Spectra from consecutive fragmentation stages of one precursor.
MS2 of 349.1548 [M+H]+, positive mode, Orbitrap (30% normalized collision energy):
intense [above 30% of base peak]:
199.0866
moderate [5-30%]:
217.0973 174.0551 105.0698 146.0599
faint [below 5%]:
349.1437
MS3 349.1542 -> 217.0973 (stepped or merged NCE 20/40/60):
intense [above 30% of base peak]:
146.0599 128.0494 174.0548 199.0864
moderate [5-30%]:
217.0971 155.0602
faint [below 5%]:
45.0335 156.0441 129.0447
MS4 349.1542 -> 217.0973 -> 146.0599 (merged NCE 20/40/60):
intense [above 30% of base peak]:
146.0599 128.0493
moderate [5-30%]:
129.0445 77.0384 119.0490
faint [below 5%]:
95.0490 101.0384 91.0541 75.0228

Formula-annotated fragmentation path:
C21H21N2O3+ -(C9H8O)-> C12H13N2O2+ -(C3H5NO)-> C9H8NO+
Q: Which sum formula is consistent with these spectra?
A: C21H20N2O3
Q: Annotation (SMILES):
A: Cc1ccc(CC(=O)OCCNC(=O)c2ccc3ccccc3n2)cc1
